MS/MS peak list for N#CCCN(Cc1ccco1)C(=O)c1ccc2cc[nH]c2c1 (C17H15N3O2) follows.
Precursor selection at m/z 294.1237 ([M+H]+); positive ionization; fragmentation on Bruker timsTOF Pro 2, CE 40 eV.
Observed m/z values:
s, > 30 %: 81.0336
m, 5–30 %: 116.0500	144.0444
CCS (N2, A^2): 168.2
